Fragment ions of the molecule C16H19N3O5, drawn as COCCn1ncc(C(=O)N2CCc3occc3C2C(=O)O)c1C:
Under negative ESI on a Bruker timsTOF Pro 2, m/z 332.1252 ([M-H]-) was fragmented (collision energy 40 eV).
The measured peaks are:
big peaks at m/z 139.088 135.056 107.062.
mid-size peaks at m/z 230.094 213.069 123.056 122.062 120.045 93.035 80.051.
small peaks at m/z 288.132 182.091 143.061 134.038 81.045.
CCS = 176.4
